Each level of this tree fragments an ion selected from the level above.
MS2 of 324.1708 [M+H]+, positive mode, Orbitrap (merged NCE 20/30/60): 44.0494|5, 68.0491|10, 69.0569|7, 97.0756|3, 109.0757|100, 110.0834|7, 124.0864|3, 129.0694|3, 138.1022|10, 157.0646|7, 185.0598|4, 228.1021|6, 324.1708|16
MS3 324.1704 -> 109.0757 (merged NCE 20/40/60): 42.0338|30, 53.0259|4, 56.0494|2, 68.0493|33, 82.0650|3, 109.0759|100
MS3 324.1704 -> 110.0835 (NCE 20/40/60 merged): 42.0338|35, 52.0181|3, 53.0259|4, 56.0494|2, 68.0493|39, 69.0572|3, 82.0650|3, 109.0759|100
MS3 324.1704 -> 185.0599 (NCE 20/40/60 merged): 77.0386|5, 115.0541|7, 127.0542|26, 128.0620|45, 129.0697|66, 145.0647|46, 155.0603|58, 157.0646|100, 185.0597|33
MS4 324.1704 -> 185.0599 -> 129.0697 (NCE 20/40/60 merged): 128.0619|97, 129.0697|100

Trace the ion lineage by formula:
C19H22N3O2+ -(C13H13NO2)-> C6H9N2+
C19H22N3O2+ -(C13H12NO2)-> C6H10N2+
C19H22N3O2+ -(C7H13N3)-> C12H9O2+ -(C2O2)-> C10H9+
1. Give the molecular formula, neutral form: C19H21N3O2
2. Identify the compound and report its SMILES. Cc1nn(C)cc1CN(C)C(=O)COc1ccc2ccccc2c1
